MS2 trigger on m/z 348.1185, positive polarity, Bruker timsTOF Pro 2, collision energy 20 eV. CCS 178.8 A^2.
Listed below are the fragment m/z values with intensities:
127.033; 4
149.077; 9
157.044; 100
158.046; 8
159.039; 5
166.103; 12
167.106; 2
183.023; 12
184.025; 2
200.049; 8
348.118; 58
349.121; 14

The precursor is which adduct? [M+H]+
State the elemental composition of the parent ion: C17H19FN3O2S+
Single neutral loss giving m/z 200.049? C10H9F
Neutral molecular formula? C17H18FN3O2S
Can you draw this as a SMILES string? O=C(NCC1(c2cccc(F)c2)CC1)Nc1nc2c(s1)COCC2
